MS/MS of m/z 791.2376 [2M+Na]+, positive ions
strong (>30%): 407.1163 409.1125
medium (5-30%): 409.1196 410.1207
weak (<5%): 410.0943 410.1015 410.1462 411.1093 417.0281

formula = C18H22ClFN2O4
instrument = Bruker timsTOF Pro 2
collision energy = 20 eV
ccs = 256.1
